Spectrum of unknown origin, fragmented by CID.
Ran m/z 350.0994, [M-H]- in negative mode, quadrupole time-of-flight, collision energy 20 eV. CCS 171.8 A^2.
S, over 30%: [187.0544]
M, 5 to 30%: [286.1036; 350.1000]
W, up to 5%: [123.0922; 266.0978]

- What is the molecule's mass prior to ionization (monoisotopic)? 351.1064
- Elemental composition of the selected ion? C13H18F2N3O4S-
- What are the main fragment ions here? 286.1036 C12H17FN3O2S-, 187.0544 C7H11N2O2S-
- Formula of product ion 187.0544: C7H11N2O2S-
- Loss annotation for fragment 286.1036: CHFO2
- Best-fit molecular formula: C13H19F2N3O4S
- In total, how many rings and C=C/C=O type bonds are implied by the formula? 5
- Detected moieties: carboxylic acid, sulfonamide, piperidine, pyrazole
- Suggested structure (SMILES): CCn1nc(C)c(S(=O)(=O)N2CCC(C(=O)O)C(F)(F)C2)c1C
